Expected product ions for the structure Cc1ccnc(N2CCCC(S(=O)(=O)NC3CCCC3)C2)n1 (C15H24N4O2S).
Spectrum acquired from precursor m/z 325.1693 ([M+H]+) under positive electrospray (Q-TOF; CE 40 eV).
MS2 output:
176.119 100;
148.088 51;
122.072 22;
93.046 2
CCS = 174.1
